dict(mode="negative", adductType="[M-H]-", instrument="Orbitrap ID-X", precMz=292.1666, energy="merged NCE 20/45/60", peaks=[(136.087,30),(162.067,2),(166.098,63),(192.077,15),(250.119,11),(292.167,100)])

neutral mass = 293.1739
formula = C15H23N3O3
fragments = 192.077 C9H10N3O2-, 166.098 C8H12N3O-, 136.087 C7H10N3-
smiles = c1(C2CCCOC2)cc(NC(=O)C2OC(C)CC2C)n[nH]1
